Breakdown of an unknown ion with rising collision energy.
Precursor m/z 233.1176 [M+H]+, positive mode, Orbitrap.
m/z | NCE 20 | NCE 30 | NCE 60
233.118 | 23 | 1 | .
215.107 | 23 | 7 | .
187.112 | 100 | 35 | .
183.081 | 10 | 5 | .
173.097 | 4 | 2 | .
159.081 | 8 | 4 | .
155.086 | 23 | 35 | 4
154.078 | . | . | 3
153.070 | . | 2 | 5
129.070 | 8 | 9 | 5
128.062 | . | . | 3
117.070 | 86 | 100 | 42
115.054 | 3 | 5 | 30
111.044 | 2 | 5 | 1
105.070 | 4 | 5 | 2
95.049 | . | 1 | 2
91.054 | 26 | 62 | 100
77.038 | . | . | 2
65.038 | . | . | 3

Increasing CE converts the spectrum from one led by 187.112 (C13H15O+) to one led by 91.054 (C7H7+).
{"fragments": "215.107 C14H15O2+; 187.112 C13H15O+; 155.086 C12H11+; 117.070 C9H9+; 115.054 C9H7+; 91.054 C7H7+", "formula": "C14H16O3", "class": "Phenylpropanoids and polyketides > Kavalactones", "smiles": "COC1=CC(=O)OC(CCc2ccccc2)C1", "name": "Dihydrokavain", "main_genus": "Piper"}
